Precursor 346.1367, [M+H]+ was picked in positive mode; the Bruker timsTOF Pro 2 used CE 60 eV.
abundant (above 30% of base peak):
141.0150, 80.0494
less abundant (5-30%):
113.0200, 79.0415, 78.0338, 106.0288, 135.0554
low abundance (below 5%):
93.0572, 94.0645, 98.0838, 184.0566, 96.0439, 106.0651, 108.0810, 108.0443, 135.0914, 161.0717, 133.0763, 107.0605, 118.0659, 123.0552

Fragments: 141.0150 C7H3F2O+, 135.0554 C7H7N2O+, 113.0200 C6H3F2+, 106.0288 C6H4NO+, 93.0572 C6H7N+, 80.0494 C5H6N+, 79.0415 C5H5N+, 78.0338 C5H4N+
Formula: C18H17F2N3O2
Rdbe: 11
Smiles: O=C(c1ccncc1)N1CCCN(C(=O)c2c(F)cccc2F)CC1
Name: 1-(2,6-difluorobenzoyl)-4-(pyridine-4-carbonyl)-1,4-diazepane
